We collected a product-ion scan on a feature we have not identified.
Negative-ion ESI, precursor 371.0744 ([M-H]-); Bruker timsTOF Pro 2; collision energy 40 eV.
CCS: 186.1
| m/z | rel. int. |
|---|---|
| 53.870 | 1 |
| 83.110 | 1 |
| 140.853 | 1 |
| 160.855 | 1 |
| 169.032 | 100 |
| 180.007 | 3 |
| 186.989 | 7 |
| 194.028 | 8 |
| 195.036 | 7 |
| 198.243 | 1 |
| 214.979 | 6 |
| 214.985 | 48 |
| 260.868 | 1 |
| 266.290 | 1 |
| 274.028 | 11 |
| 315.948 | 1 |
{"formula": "C15H20N2O5S2", "groups": "amide; sulfonamide; benzene ring", "smiles": "O=S(=O)(c1cc(S(C)(=O)=O)ccc1C)N1CCN(C(=O)C2CC2)C1", "name": "1-cyclopropanecarbonyl-3-(5-methanesulfonyl-2-methylbenzenesulfonyl)imidazolidine"}
